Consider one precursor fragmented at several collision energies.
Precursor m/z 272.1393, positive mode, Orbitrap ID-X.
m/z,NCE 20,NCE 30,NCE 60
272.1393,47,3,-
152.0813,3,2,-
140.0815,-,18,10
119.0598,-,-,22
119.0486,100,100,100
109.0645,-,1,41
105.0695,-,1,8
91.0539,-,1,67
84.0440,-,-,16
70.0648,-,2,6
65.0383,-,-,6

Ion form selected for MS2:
[M+H]+
Which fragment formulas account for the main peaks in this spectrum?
140.0815 C6H10N3O+, 119.0598 C7H7N2+, 119.0486 C8H7O+, 91.0539 C7H7+, 84.0440 C4H6NO+
Formula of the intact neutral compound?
C15H17N3O2
Propose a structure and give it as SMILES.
Cc1ccc(C(=O)N2CCC(c3cc(O)[nH]n3)C2)cc1
